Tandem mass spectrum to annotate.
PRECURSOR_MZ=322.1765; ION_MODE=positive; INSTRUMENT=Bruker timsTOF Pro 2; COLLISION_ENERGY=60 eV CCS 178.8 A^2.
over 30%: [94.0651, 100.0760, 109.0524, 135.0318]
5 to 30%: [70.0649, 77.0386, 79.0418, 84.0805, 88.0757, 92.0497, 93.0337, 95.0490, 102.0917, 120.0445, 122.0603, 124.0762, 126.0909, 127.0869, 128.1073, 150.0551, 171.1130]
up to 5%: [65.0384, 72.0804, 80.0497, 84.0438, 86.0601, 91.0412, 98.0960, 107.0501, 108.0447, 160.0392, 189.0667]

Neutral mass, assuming [M+H]+: 322.1765 - 1.0073 = 321.1692 Da.
25 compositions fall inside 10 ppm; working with C16H23N3O4 (+1.1 ppm; RDBE 7).
Working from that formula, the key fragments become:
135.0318 C7H5NO2+, loss of C9H19N2O2
122.0603 C7H8NO+, loss of C9H16N2O3
109.0524 C6H7NO+, loss of C10H17N2O3
100.0760 C5H10NO+, loss of C11H14N2O3; methylene-morpholinium
94.0651 C6H8N+, loss of C10H16N2O4
Suggested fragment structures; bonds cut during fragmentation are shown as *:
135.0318 *Oc1ccccc1NC(*)=O
122.0603 *Nc1ccccc1OC
109.0524 *Nc1ccccc1O*
100.0760 *CN1CCOCC1
The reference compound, COc1ccccc1NC(=O)C(=O)NCCCN1CCOCC1, has the formula C16H23N3O4.
